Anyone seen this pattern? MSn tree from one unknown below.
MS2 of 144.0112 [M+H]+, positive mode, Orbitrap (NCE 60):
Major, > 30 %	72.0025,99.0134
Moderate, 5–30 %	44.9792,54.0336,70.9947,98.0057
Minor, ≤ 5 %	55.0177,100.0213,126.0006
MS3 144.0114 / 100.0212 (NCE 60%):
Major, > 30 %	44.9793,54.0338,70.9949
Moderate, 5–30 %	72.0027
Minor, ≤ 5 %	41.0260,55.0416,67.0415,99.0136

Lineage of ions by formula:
C5H6NO2S+, minus CO2 gives C4H6NS+
- Formula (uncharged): C5H5NO2S
- Proposed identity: 2-(Thiazol-5-yl)acetic acid
- Annotated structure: O=C(O)Cc1cncs1
